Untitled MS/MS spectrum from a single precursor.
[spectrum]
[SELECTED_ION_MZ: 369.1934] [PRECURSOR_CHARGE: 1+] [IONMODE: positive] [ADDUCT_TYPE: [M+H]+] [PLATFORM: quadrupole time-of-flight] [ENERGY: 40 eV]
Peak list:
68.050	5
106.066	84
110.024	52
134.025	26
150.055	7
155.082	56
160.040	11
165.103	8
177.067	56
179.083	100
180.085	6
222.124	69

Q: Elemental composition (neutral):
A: C20H24N4O3
Q: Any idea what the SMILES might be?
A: CN(C)C(=O)c1ncoc1C1C2CC1N(C(=O)CCNc1ccccc1)C2
